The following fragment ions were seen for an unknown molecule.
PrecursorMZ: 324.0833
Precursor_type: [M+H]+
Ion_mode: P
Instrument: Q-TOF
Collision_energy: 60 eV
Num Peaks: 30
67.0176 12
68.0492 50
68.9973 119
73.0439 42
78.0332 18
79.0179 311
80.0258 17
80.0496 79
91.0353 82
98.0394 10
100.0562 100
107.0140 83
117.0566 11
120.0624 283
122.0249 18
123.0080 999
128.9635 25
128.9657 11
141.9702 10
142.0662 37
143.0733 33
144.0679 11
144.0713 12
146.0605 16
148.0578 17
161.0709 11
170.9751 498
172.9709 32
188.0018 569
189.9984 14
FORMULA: C11H15F2N3O4S
SMILES: Cc1oc(C(=O)NC2CNCCC2(F)F)cc1S(N)(=O)=O
NAME: N-(4,4-difluoropiperidin-3-yl)-5-methyl-4-sulfamoylfuran-2-carboxamide
